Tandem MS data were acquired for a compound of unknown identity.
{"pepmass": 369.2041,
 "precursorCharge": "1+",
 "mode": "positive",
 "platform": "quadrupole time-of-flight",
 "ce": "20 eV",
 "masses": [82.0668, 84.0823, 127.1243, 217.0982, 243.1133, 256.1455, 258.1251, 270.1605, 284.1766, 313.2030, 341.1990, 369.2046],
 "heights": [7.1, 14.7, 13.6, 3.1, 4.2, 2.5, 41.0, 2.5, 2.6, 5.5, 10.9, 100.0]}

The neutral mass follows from [M+H]+ as 369.2041 - 1.0073 = 368.1968 Da.
Got 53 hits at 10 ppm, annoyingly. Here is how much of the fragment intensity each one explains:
C10H26FN10O2P +1.7 ppm, 100%
C19H24N6O2 +2.0 ppm, 100%
C11H28N8O4S +3.8 ppm, 100%
C14H24F4N6O +5.6 ppm, 100%
C12H29FN8S2 +7.5 ppm, 95%
Rather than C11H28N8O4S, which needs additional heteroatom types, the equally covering C19H24N6O2 is selected (+2.0 ppm, RDBE 11).
Reading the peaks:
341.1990 C19H25N4O2+, loss of nitrogen (N2)
313.2030 C18H25N4O+, loss of CN2O
84.0823 C5H10N+, loss of C14H15N5O2; tetrahydropyridinium (piperidine type)
82.0668 C5H8N+, loss of C14H17N5O2
Spectrum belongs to 5-methyl-N-(2-oxo-2,3,4,5-tetrahydro-1H-1-benzazepin-7-yl)-1-(piperidin-4-yl)-1H-1,2,3-triazole-4-carboxamide (C19H24N6O2); structure given as c1(NC(=O)c2nnn(C3CCNCC3)c2C)ccc2c(c1)CCCC(=O)N2.
